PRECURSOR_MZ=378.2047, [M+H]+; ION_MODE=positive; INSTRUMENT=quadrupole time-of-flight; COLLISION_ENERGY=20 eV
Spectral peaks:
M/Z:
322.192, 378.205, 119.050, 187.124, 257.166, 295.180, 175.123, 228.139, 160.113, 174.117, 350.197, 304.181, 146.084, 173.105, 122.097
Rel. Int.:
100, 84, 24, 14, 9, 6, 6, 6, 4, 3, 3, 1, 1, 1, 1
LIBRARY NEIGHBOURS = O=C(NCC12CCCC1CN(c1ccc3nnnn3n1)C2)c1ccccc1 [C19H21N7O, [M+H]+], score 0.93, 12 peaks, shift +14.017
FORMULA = C20H23N7O
FRAGMENTS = 257.166 C16H21N2O+; 187.124 C12H15N2+; 119.050 C8H7O+
SMILES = Cc1cccc(C(=O)NCC23CCCC2CN(c2ccc4nnnn4n2)C3)c1
